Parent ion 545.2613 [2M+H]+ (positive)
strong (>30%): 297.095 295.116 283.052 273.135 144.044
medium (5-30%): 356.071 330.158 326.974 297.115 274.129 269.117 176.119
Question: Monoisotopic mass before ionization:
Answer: 272.1273
Question: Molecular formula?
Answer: C14H16N4O2
Question: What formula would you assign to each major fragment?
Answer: 273.135 C14H17N4O2+; 144.044 C9H6NO+
Question: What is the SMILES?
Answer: COC1CCN(C(=O)c2cccc(-n3ccnn3)c2)C1
Question: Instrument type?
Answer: Bruker timsTOF Pro 2
Question: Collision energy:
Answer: 20/40/60 eV combined
Question: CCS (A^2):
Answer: 218.9
